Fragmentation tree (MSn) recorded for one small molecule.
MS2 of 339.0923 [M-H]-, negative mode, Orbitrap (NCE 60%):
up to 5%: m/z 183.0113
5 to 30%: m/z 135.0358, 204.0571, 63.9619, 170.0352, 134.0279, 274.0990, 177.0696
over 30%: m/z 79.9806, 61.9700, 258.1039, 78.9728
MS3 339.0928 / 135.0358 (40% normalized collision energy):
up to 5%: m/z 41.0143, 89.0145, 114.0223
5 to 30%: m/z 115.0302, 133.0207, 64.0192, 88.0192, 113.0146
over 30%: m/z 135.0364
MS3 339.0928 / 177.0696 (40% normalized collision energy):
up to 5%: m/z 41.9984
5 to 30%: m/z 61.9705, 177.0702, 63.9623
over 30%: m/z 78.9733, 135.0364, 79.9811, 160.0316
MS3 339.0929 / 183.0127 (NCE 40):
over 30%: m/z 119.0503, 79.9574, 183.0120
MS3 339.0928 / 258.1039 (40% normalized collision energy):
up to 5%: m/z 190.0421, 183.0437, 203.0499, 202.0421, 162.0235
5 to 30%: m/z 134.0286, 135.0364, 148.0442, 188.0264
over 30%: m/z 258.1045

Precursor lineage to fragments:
C14H16FN4O3S-, minus C7H12N2O3S gives C7H4FN2-
C14H16FN4O3S-, minus C8H3FN2O gives C6H13N2O2S-
C14H16FN4O3S-, minus H3NO2S gives C14H13FN3O-
FORMULA: C14H17FN4O3S
SMILES: NS(=O)(=O)CC1CCCN(C(=O)c2cc3nc[nH]c3cc2F)C1
